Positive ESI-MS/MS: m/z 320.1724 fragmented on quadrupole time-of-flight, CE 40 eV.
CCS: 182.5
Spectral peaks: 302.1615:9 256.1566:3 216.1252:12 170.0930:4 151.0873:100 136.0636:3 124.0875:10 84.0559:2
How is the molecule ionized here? [M+H]+
Best-fit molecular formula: C15H21N5O3
Structural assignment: CC(C)(C)c1cc(C(=O)Nc2ccn(C(C)(C)C(=O)O)n2)[nH]n1
Identified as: 2-[3-(3-tert-butyl-1H-pyrazole-5-amido)-1H-pyrazol-1-yl]-2-methylpropanoic acid
